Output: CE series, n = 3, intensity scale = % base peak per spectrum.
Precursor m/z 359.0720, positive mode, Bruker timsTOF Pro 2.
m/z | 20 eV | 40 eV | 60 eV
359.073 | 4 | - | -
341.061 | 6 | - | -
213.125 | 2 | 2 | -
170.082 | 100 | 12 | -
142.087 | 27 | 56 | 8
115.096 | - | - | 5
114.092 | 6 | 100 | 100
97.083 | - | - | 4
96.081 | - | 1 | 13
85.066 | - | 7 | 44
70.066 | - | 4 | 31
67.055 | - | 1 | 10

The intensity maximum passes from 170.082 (C8H12NO3+) at low energy to 114.092 (C6H12NO+) at high energy.
What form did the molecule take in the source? [M+H]+
Key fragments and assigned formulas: 170.082 C8H12NO3+; 142.087 C7H12NO2+; 114.092 C6H12NO+; 96.081 C6H10N+; 85.066 C5H9O+; 70.066 C4H8N+
Which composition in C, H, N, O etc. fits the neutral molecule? C13H19BrN4O3
Inferred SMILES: O=C(CN1CCCCC(O)C1=O)NCCn1cc(Br)cn1
